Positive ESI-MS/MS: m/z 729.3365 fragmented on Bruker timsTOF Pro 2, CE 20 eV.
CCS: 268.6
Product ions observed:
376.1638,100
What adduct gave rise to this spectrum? [2M+Na]+. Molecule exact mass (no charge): 353.1739. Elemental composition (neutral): C20H23N3O3. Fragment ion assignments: 376.1638 C20H23N3NaO3+.
